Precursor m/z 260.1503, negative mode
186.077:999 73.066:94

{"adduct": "[M-H]-", "formula": "C12H23NO5", "fragments": "186.077 C8H12NO4-, 73.066 C4H9O-", "instrument": "Orbitrap ID-X", "collision_energy": "NCE 15%"}
